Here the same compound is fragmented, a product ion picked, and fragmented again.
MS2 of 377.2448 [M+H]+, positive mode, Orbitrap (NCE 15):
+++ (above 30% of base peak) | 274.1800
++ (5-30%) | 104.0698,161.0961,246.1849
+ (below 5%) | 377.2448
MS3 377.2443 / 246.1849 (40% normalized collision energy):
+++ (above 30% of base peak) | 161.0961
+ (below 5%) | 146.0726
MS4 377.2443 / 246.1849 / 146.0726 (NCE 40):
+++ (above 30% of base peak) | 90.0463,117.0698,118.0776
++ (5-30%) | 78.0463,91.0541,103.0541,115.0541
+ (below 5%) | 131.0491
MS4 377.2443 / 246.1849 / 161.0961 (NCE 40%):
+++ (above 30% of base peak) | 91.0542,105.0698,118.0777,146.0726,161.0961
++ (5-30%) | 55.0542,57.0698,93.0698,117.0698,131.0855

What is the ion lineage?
C21H33N2O4+, minus C5H9NO3 gives C16H24NO+, minus C6H14N gives C10H10O+
C21H33N2O4+, minus C5H9NO3 gives C16H24NO+, minus C5H11N gives C11H13O+
Predicted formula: C21H32N2O4. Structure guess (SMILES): COC(=O)CCNC(=O)C(CC(C)C)NC(=O)c1ccc(C(C)(C)C)cc1.
